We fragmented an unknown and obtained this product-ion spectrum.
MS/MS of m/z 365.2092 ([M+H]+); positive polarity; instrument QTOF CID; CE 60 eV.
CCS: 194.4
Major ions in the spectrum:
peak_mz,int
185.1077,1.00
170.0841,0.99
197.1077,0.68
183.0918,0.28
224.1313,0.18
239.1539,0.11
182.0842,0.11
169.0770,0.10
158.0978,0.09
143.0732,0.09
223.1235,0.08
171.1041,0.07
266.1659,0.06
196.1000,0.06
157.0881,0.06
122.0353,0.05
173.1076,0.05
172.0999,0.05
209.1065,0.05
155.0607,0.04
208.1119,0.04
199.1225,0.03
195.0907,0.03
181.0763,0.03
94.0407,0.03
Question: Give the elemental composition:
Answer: C20H24N6O
Question: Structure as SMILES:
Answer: Cc1cnc2c(C)cccc2c1N1CCC(n2cnc(C(N)=O)c2N)CC1
